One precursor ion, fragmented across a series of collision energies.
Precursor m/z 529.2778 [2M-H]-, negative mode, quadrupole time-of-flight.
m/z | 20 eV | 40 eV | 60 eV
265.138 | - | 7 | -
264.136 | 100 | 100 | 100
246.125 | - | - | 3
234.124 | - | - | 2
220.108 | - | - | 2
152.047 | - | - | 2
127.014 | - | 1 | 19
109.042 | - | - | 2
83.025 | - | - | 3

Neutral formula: C13H19N3O3. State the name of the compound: 5-{1-oxa-4-azaspiro[5.5]undecane-4-carbonyl}-2,3-dihydro-1H-pyrazol-3-one. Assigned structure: C1CCCCC12CN(C(=O)c1cc(=O)[nH][nH]1)CCO2.
